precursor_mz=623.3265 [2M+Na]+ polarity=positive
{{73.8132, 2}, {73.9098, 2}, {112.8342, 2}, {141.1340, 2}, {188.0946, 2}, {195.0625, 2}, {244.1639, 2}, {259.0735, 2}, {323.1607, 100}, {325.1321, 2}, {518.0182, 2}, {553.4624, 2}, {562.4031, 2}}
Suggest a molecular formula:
C15H20N6O
Ring/double-bond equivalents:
9
SMILES:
COCc1nc(C)cc(N2CCCC2c2ccc(N)nn2)n1
Instrument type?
Bruker timsTOF Pro 2
Which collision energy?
20 eV
CCS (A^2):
233.9
